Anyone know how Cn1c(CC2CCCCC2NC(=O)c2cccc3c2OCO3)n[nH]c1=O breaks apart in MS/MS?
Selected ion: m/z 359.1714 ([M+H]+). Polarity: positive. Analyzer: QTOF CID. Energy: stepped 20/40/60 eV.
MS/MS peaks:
strong (>30%): 149.024 [C8H5O3+] 194.129 [C10H16N3O+] 359.172 [C18H23N4O4+]
medium (5-30%): 81.071 [C6H9+] 112.051 [C4H6N3O+] 121.029 [C7H5O2+] 166.050 [C8H8NO3+]
weak (<5%): 65.039 [C5H5+] 79.055 [C6H7+] 113.058 114.067 [C4H8N3O+]
